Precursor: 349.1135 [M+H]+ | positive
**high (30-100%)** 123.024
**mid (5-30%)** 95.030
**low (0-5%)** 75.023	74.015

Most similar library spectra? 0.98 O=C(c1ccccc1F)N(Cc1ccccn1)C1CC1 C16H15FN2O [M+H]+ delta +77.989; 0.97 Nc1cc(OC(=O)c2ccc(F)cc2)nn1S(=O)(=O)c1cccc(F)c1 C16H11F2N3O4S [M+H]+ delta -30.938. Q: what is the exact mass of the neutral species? 348.1056. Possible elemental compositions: C16H17FN4O2S (+1.7 ppm), C13H21ClF4N2S (+3.5 ppm), C13H16ClF3N6 (-4.3 ppm), C19H16N4OS (+5.0 ppm), C16H22F2O2S2 (+9.5 ppm); 101 CHNOPSFCl formulas within 10 ppm. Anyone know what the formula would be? C16H17FN4O2S. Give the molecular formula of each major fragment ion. 123.024 C7H4FO+; 95.030 C6H4F+; 75.023 C6H3+. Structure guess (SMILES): NC(=O)c1csc(NC2CCN(C(=O)c3ccccc3F)CC2)n1. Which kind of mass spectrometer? Bruker timsTOF Pro 2. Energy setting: 60 eV. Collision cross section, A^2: 177.0.
